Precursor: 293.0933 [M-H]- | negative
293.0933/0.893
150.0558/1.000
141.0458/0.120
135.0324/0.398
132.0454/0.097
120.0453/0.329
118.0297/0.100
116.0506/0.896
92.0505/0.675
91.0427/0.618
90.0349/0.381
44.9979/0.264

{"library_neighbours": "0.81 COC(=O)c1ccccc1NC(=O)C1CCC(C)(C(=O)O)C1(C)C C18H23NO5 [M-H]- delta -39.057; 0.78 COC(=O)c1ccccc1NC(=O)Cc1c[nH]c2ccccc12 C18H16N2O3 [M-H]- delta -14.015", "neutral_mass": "294.1004", "candidate_formulas": "C17H14N2O3 (+0.5 ppm), C10H14N8OS (-1.9 ppm), C12H17F3N2OS (-2.7 ppm), C13H18F3O2P (+3.1 ppm), C12H23ClN2S2 (+5.0 ppm); 20 CHNOPSFCl formulas within 5 ppm", "formula": "C17H14N2O3", "class": "Benzenoids > Benzene and substituted derivatives", "groups": "ester, amide, methoxy, benzene ring, indole", "smiles": "C(=O)(OC)c1ccccc1NC(=O)c1c[nH]c2ccccc12", "name": "Cephalandole B", "instrument": "Orbitrap ID-X, MSn scans merged into one pseudo-MS2", "collision_energy": "NCE 20/30/40/45/60 merged"}
